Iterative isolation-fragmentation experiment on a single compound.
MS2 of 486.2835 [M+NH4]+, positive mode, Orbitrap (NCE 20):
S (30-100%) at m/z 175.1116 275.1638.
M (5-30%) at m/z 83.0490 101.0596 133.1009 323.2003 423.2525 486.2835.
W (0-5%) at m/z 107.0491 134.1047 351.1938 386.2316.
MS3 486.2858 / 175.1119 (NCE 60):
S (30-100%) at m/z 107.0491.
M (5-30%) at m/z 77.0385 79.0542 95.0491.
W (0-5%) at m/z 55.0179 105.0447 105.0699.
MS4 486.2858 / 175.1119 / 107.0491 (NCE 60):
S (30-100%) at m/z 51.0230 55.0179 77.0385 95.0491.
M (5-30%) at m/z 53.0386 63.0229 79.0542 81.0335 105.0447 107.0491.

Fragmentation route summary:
C28H40NO6+, minus C16H25NO5 gives C12H15O+
- Best-fit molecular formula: C28H36O6
- State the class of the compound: Diphenylmethanes
- 2D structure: C(C)C(C)(Oc1ccc(C2(c3ccc(OC(C)(CC)C(=O)O)cc3)CCCCC2)cc1)C(=O)O
- Exam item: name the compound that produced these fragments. clinofibrate
